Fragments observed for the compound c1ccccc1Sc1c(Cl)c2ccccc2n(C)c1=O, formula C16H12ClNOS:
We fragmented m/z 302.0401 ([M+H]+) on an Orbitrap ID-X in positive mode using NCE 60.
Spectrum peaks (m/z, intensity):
peak_mz <- c(62.0181, 117.0568, 160.0211, 161.0290, 180.0206, 189.0239, 195.9979, 208.9693)
intensity <- c(26, 22, 59, 53, 32, 100, 51, 28)
